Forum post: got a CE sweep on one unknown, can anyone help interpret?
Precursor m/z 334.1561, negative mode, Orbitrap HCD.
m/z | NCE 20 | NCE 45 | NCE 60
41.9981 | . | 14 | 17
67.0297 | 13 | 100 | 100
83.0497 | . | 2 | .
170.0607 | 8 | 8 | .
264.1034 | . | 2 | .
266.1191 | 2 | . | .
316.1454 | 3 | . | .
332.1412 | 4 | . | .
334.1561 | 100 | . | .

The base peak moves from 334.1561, C20H20N3O2-, at the lowest energy to 67.0297, C3H3N2-, at the highest.
Which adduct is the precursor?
[M-H]-
Label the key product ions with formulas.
67.0297 C3H3N2-; 41.9981 CNO-
Top-ranked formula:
C20H21N3O2
Translate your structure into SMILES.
O=C(NC1CC(Cn2ccnc2)CC1O)c1ccc2ccccc2c1
